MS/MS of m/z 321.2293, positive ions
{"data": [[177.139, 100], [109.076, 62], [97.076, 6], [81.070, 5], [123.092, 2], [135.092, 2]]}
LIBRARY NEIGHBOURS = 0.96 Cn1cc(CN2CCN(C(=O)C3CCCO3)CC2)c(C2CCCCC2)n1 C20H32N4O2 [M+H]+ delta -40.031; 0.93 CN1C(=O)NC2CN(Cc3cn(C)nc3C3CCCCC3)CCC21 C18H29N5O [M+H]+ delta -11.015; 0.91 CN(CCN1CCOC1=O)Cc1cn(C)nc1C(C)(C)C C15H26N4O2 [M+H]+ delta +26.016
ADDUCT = [M+H]+
FORMULA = C17H28N4O2
SMILES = COC1CC(C(N)=O)N(Cc2cn(C)nc2C2CCCCC2)C1
INSTRUMENT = Bruker timsTOF Pro 2
COLLISION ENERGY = 20/40/60 eV combined
CCS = 180.1
